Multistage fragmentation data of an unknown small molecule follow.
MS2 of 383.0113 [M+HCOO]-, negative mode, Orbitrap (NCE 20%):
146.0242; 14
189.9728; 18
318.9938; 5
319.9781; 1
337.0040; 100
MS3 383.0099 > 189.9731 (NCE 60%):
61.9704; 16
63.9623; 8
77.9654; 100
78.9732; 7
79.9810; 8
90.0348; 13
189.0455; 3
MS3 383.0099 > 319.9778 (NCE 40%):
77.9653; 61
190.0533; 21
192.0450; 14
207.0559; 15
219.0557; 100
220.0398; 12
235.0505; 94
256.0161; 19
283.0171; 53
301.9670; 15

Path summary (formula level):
C15H12ClN2O6S- -(C9H7NO4)-> C6H5ClNO2S-
C15H12ClN2O6S- -(CH5NO2)-> C14H7ClNO4S-
FORMULA: C14H11ClN2O4S
NAME: chlorthalidone
SMILES: NS(=O)(=O)c1cc(C2(O)NC(=O)c3ccccc32)ccc1Cl
